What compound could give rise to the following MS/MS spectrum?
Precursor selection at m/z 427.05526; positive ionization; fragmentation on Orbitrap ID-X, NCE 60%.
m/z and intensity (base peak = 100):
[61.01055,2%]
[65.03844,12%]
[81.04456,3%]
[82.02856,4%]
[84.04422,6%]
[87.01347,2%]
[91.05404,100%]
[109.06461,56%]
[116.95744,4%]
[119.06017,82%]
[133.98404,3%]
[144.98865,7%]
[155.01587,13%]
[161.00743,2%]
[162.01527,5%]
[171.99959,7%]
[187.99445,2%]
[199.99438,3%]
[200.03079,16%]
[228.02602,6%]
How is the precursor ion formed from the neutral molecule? [M+H]+. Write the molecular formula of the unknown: C16H18N4O4S3. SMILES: CCSc1nnc(NC(=O)C2CCC(=O)N2S(=O)(=O)c2ccc(C)cc2)s1. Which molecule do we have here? N-[5-(ETHYLSULFANYL)-1,3,4-THIADIAZOL-2-YL]-1-(4-METHYLBENZENESULFONYL)-5-OXOPYRROLIDINE-2-CARBOXAMIDE.
